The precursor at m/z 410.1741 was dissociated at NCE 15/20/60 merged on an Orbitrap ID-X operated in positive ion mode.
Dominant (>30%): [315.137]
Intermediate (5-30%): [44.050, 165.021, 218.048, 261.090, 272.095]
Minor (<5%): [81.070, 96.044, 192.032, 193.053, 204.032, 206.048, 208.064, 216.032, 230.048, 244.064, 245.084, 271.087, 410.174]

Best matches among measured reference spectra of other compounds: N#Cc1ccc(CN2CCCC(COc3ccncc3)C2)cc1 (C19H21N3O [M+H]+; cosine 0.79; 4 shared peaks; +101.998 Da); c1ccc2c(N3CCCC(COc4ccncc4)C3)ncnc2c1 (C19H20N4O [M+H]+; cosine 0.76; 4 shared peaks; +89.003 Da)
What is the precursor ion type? [M+H]+
Molecular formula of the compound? C22H24ClN5O
Major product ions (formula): 315.137 C17H20ClN4+, 261.090 C13H14ClN4+, 218.048 C11H9ClN3+
Which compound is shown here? Balovaptan
What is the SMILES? CN1Cc2cc(Cl)ccc2-n2c(nnc2C2CCC(Oc3ccccn3)CC2)C1
